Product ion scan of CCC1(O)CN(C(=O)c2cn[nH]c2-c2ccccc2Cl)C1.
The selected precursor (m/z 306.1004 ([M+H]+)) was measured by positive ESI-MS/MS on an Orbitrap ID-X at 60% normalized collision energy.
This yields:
Major [above 30% of base peak]: 178.0054 / 205.0163 [C10H6ClN2O+]. Moderate [5-30%]: 84.0807 [C5H10N+] / 142.0526 [C9H6N2+] / 149.0152 / 150.0105. Minor [below 5%]: 122.9995 / 138.0106 / 162.0105 [C9H5ClN+] / 163.9897 / 168.0211 / 170.0475.
